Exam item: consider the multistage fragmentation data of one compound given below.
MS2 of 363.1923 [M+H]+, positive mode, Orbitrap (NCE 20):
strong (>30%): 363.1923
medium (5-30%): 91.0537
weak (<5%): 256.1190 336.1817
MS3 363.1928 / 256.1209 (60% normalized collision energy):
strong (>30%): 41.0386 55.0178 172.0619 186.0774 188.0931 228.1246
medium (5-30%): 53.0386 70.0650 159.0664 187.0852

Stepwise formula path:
C20H23N6O+, minus C7H9N gives C13H14N5O+
Q: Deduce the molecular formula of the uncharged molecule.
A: C20H22N6O
Q: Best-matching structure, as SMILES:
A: O=C1CC(CNc2ncnc3c2ncn3C2CC2)CN1Cc1ccccc1
